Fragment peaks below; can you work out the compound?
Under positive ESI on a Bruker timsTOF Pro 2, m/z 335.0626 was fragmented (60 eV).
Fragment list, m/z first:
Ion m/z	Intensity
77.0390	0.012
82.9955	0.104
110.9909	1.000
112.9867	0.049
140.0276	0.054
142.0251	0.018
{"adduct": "[M+H]+", "formula": "C16H15ClN2O2S", "smiles": "CN(C(=O)c1cccs1)C1CCN(c2ccccc2Cl)C1=O", "name": "N-[1-(2-chlorophenyl)-2-oxopyrrolidin-3-yl]-N-methylthiophene-2-carboxamide"}
